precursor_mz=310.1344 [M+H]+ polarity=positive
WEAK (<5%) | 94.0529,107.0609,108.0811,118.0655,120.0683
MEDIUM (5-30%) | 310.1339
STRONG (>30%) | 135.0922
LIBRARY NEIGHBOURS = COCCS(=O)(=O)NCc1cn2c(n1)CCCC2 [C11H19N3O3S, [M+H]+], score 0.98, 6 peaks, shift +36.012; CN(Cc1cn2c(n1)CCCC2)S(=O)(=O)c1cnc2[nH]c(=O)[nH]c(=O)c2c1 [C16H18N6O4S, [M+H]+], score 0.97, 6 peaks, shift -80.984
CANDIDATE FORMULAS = C8H14F3N9O (-0.7 ppm), C13H19N5O2S (+3.8 ppm), C15H17F2N3O2 (-5.7 ppm); 35 CHNOPSFCl formulas within 10 ppm
FORMULA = C13H19N5O2S
FRAGMENTS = 135.0922 C8H11N2+, 120.0683 C7H8N2+
SMILES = CN(Cc1cn2c(n1)CCCC2)S(=O)(=O)c1cnn(C)c1
INSTRUMENT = Bruker timsTOF Pro 2
COLLISION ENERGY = 20/40/60 eV combined
CCS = 172.6
